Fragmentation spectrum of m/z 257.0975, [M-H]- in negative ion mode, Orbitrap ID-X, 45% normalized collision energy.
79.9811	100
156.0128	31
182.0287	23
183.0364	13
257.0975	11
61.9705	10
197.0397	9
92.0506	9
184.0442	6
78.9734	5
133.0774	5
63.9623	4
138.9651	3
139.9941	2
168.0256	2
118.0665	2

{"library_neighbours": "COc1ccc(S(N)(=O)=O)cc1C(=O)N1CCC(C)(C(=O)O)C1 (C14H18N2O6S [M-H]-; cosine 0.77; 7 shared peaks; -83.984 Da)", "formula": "C11H18N2O3S", "fragments": "183.0364 C8H9NO2S-, 182.0287 C8H8NO2S-, 156.0128 C6H6NO2S-, 79.9811 H2NO2S-, 61.9705 NOS-", "groups": "alcohol, secondary amine, sulfonamide, benzene ring", "smiles": "CC(O)CNC(C)c1cccc(S(N)(=O)=O)c1"}
